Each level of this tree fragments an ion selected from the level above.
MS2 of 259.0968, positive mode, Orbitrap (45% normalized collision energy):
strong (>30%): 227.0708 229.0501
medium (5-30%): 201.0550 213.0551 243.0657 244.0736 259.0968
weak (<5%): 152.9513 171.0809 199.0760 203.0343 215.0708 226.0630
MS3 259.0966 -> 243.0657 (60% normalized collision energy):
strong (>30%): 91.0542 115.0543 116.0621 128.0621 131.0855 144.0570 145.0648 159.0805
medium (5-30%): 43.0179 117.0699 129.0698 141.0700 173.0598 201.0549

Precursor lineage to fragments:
C15H15O4+ -(CH4)-> C14H11O4+
Adduct: [M+H]+
Formula: C15H14O4
Class: Pyranocoumarins
Smiles: COc1c2c(cc3oc(=O)ccc13)OC(C)(C)C=C2
Name: Xanthoxyletin
